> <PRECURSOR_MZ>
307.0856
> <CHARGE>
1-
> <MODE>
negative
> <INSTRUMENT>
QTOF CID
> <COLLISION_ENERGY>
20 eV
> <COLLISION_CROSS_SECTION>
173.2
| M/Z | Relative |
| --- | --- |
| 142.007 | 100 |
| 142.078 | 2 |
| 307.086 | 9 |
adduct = [M-H]-
formula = C15H17ClN2O3
fragments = 142.007 C6H5ClNO-
smiles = CCc1noc(CC)c1CC(=O)Nc1cccc(Cl)c1O
